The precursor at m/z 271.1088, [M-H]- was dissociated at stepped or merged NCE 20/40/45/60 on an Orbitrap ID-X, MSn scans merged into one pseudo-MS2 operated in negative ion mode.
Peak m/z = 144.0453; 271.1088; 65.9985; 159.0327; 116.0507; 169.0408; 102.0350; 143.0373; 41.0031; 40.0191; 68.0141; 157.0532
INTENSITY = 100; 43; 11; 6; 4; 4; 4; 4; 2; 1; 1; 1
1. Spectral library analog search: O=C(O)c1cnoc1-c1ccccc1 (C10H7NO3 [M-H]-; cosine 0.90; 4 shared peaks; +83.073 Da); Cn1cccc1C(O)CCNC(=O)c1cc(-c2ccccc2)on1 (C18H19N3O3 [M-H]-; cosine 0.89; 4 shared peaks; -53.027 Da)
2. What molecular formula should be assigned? C15H16N2O3
3. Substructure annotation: amide, benzene ring, pyridine
4. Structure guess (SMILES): O=C(NCC1CCCO1)c1c[nH]c2ccccc2c1=O
